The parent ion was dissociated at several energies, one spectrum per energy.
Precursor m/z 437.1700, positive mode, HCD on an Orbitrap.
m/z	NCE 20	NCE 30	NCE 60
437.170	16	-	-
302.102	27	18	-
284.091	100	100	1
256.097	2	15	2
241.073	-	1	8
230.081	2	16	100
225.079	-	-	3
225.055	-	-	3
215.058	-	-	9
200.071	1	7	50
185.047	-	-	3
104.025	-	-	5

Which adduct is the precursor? [M+H]+. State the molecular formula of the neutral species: C24H24N2O6. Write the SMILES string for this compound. COc1cc(OC)ccc1NC(=O)c1cccc(C(=O)Nc2ccc(OC)cc2OC)c1.
